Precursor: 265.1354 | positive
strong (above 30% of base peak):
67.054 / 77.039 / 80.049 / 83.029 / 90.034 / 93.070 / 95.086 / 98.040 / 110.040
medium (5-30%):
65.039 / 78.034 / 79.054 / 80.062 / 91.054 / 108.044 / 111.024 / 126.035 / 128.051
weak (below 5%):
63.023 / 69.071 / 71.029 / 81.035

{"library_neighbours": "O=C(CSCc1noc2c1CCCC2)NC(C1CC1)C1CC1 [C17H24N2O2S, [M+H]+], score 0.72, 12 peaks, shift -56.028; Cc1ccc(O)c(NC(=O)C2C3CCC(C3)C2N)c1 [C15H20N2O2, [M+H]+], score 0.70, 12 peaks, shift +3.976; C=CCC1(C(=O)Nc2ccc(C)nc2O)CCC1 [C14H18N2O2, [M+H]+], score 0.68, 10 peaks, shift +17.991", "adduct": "[M+H]+", "neutral_mass": "264.1274", "formula": "C14H17FN2O2", "smiles": "OC1(CNc2nc3c(F)cccc3o2)CCCCC1", "instrument": "Bruker timsTOF Pro 2", "collision_energy": "60 eV", "ccs": "160.1"}
